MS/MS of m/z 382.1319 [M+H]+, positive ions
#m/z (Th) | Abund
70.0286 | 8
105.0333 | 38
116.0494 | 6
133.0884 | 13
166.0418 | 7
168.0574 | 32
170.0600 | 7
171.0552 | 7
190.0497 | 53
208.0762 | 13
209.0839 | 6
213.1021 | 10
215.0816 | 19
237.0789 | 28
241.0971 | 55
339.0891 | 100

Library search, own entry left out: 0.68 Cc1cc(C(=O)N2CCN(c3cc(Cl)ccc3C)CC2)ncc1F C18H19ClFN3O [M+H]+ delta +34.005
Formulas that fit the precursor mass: C21H20ClN3O2 (+0.6 ppm), C11H18ClF2N9O2 (+1.6 ppm), C11H20F5N5O2S (-3.1 ppm); 57 CHNOPSFCl formulas within 5 ppm
Which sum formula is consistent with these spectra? C21H20ClN3O2
Neutral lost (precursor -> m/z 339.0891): C2H5N
Canonical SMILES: c1c(Cl)ccc(C)c1N1CCN(C(=O)c2cc(-c3ccccc3)on2)CC1
Instrument: Orbitrap ID-X
Collision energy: NCE 45
